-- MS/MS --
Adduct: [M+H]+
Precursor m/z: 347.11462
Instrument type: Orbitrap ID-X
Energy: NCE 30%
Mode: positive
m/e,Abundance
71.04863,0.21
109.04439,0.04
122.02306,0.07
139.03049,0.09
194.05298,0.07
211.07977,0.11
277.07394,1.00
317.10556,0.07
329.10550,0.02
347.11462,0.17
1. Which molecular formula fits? C18H19ClN2O3
2. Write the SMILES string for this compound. O=C(NCCc1ccc(Cl)cc1)c1ccnc(OC2CCOC2)c1
3. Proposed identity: N-[2-(4-chlorophenyl)ethyl]-2-(oxolan-3-yloxy)pyridine-4-carboxamide
